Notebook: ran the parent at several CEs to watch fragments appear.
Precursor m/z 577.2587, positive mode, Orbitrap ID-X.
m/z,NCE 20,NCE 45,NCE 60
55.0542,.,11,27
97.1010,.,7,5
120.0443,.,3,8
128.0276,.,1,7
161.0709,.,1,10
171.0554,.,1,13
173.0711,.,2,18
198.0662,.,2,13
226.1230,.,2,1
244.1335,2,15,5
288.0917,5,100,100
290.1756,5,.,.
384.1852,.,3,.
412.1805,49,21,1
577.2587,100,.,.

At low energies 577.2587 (C30H37N6O4S+) dominates the spectrum; 288.0917 (C13H14N5OS+) does so at high energies.
{"adduct": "[M+H]+", "fragments": "288.0917 C13H14N5OS+, 244.1335 C15H18NO2+, 173.0711 C10H9N2O+, 171.0554 C10H7N2O+, 161.0709 C9H9N2O+, 55.0542 C4H7+", "formula": "C30H36N6O4S", "name": "IL-15-IN-1", "smiles": "CCOC(=O)c1cccc(NC(=O)CCCCCCCSc2nnc(Cc3nn(C)c(=O)c4ccccc34)n2C)c1"}
